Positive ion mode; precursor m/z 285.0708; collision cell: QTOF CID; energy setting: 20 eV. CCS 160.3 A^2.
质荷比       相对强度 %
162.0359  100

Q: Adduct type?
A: [M+H]+
Q: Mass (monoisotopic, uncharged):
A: 284.0631
Q: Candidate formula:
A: C12H13FN2O3S
Q: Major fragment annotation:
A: 162.0359 C9H5FNO+
Q: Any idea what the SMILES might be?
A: CS(=O)(=O)CCNC(=O)c1c[nH]c2ccc(F)cc12
